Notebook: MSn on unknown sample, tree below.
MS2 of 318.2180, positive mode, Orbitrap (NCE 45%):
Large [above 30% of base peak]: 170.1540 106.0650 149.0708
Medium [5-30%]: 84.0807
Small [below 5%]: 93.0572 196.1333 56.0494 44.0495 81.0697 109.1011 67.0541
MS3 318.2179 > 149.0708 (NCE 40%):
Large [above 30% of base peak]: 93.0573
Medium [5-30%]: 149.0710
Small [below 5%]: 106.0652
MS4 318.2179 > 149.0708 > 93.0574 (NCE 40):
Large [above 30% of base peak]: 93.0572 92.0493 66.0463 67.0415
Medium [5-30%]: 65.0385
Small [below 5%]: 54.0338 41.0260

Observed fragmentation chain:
C18H28N3O2+ -(C10H19NO)-> C8H9N2O+ -(C2H2NO)-> C6H7N+
Selected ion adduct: [M+H]+. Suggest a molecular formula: C18H27N3O2. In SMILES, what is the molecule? C1CN(C(=O)NCCc2cccnc2)CCC1C1CCOCC1.
